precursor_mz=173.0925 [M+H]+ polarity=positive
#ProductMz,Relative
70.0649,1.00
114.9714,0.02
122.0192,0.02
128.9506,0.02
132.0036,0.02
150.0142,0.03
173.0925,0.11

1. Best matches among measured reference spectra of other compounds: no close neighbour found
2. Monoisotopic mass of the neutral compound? 172.0848
3. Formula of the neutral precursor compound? C7H12N2O3
4. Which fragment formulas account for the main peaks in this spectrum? 70.0649 C4H8N+
5. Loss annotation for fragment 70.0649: C3H5NO3
6. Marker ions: 70.0649 = pyrrolinium (proline/pyrrolidine immonium)
7. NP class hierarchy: Amino acids and Peptides > Small peptides > Dipeptides
8. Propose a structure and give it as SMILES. O=C(O)CNC(=O)C1CCCN1
9. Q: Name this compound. H-pro-gly-oh
10. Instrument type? Orbitrap ID-X
11. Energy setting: NCE 20%
